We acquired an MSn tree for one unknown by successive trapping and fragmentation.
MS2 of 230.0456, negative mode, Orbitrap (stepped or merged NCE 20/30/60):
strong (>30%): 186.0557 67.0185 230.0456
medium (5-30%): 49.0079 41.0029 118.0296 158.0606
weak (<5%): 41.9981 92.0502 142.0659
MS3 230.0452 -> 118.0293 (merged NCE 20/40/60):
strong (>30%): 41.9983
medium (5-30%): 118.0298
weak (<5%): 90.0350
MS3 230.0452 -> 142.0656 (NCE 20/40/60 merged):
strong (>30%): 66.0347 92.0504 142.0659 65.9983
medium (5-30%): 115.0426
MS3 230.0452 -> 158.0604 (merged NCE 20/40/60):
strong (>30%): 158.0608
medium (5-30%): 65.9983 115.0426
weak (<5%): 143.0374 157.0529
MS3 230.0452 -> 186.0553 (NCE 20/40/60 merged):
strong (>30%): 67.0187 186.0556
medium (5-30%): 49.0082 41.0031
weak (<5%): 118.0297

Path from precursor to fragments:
C12H8NO4- -(C5H4O3)-> C7H4NO-
C12H8NO4- -(C2O4)-> C10H8N-
C12H8NO4- -(C2O3)-> C10H8NO-
C12H8NO4- -(CO2)-> C11H8NO2-
Give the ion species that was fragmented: [M-H]-. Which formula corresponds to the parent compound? C12H9NO4. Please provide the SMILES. O=C(Nc1ccccc1C(=O)O)c1ccco1. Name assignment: 2-(furan-2-amido)benzoic acid.
